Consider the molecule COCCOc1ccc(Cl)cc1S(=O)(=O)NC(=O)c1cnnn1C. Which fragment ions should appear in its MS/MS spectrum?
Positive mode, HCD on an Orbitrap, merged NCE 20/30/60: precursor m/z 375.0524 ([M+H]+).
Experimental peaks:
> 216.9720 ... 999 (C8H6ClO3S+)
> 59.0490 ... 836 (C3H7O+)
> 174.9615 ... 542 (C6H4ClO2S+)
> 248.9980 ... 472 (C9H10ClO4S+)
> 109.0507 ... 448 (C4H5N4+)
> 130.9715 ... 413 (C5H4ClS+)
> 110.0347 ... 394 (C4H4N3O+)
> 158.9665 ... 392 (C6H4ClOS+)
> 98.9994 ... 374 (C5H4Cl+)
> 146.9665 ... 371 (C5H4ClOS+)
> 125.0151 ... 348 (C7H6Cl+)
> 154.9893 ... 274
